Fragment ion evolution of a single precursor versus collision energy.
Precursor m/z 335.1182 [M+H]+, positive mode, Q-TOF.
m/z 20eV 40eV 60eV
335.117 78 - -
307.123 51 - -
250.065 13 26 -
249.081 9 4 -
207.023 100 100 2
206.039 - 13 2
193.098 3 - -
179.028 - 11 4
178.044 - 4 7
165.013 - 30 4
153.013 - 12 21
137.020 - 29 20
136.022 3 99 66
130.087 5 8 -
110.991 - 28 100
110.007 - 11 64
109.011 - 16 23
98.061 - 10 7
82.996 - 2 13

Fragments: 307.123 C14H19N4O2S+, 250.065 C11H12N3O2S+, 207.023 C9H7N2O2S+, 206.039 C9H8N3OS+, 179.028 C8H7N2OS+, 165.013 C7H5N2OS+, 153.013 C6H5N2OS+, 82.996 C4H3S+
Formula: C15H18N4O3S
Smiles: c1sccc1-c1nnc(CCC(=O)N2CCNC(=O)C2(C)C)o1
